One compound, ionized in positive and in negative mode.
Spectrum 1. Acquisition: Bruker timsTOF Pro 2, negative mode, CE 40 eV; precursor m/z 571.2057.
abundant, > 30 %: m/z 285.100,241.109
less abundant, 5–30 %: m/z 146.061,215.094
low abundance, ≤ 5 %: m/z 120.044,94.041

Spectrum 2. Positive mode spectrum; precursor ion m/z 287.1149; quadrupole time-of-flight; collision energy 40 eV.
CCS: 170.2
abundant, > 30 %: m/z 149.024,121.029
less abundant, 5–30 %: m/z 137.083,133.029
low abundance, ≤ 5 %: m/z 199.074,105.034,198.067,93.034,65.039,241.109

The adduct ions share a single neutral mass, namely 286.1065 from 571.2057 as [2M-H]-, 286.1076 from 287.1149 as [M+H]+.
Which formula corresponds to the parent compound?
C14H14N4O3
Assign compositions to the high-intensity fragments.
from the [M+H]+ precursor, 149.024 C8H5O3+, 137.083 C6H9N4+, 133.029 C8H5O2+, 121.029 C7H5O2+, 105.034 C7H5O+
What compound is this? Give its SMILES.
Cc1nnc2n1CCN(C(=O)c1cccc(C(=O)O)c1)C2
